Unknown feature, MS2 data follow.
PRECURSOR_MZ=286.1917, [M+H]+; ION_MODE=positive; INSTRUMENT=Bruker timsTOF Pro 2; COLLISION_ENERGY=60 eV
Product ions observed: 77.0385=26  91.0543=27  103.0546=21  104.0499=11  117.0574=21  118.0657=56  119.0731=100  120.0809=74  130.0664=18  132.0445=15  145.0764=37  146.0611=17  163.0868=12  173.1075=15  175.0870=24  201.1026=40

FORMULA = C17H23N3O
SMILES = C1CN(C(C)C)CCN1c1ccc(C(=O)NCC#C)cc1
